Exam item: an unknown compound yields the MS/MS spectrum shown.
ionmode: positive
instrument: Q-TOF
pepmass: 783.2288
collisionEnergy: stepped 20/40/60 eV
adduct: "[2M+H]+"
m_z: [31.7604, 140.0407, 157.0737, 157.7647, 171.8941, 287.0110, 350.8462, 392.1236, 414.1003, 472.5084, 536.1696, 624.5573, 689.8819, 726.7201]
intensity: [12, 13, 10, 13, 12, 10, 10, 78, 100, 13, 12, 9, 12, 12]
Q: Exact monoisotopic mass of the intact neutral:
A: 391.1114
Q: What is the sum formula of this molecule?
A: C17H18FN5O3S
Q: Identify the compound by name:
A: N-{5-[(4-fluorophenyl)methyl]-1,2,4-oxadiazol-3-yl}-5-methyl-5H,6H,7H,8H-imidazo[1,2-a]pyridine-2-sulfonamide
Q: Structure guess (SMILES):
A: CC1CCCc2nc(S(=O)(=O)Nc3noc(Cc4ccc(F)cc4)n3)cn21
